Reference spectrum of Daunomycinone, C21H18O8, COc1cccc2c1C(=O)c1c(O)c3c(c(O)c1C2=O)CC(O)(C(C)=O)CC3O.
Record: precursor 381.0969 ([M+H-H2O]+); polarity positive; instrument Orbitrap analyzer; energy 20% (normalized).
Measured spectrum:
(233.044, 285);(234.048, 80);(301.109, 26);(321.076, 1000);(363.086, 318)
